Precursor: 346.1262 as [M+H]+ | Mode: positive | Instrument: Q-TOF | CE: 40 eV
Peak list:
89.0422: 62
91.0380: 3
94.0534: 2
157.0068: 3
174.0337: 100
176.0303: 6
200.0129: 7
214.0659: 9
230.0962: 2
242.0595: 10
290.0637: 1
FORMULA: C14H23N3O3S2
FRAGMENTS: 242.0595 C9H12N3O3S+, 214.0659 C8H12N3O2S+, 89.0422 C4H9S+
SMILES: CCC(SC)C(=O)Nc1ccc(S(=O)(=O)NC(C)(C)C)cn1
NAME: N-[5-(tert-butylsulfamoyl)pyridin-2-yl]-2-(methylsulfanyl)butanamide
